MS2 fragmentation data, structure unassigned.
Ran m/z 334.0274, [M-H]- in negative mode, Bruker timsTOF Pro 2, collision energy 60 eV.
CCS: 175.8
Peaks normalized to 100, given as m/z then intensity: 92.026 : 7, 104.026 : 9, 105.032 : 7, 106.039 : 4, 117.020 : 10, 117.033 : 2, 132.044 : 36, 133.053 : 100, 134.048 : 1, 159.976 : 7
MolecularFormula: C14H11Cl2N5O. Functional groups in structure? amide, aniline nitrogen, nitrile, benzene ring, aryl chloride. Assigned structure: CN(CC(=O)Nc1ccc(Cl)c(Cl)c1)c1nccnc1C#N.
